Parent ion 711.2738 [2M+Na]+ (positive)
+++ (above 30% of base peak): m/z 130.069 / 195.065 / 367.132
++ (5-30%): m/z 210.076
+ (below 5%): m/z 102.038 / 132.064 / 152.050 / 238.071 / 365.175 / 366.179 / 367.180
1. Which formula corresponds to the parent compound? C16H20N6OS
2. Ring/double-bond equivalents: 10
3. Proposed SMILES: C1CN(C(C)c2nc(-c3cnn4c(C)cc(C)nc34)no2)CCS1
4. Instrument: Bruker timsTOF Pro 2
5. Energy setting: 60 eV
6. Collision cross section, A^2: 254.9
